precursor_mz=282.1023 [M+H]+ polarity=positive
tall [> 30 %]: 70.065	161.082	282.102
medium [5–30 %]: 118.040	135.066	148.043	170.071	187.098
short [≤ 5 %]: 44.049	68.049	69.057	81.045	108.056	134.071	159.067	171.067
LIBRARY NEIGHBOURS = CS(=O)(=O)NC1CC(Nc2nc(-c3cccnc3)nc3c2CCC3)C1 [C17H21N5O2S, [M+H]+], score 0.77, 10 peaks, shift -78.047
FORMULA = C11H15N5O2S
FRAGMENTS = 187.098 C10H11N4+, 170.071 C10H8N3+, 161.082 C8H9N4+, 159.067 C8H7N4+, 148.043 C5H10NO2S+, 135.066 C6H7N4+, 118.040 C6H4N3+, 70.065 C4H8N+
GROUPS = sulfonamide, pyrimidine
SMILES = n1cnc2[nH]ccc2c1NC1CC(NS(C)(=O)=O)C1
INSTRUMENT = Orbitrap ID-X, MSn scans merged into one pseudo-MS2
COLLISION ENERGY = stepped or merged NCE 20/40/45/60
